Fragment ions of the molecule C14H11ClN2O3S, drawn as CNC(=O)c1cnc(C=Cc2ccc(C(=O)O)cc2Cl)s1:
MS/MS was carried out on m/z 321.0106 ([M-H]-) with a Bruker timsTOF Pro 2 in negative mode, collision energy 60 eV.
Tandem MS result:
105.046:13 132.032:100 150.998:14[C6H3N2OS-] 183.014:10 191.967:44 204.976:13 232.991:15 232.996:19[C11H6ClN2S-]
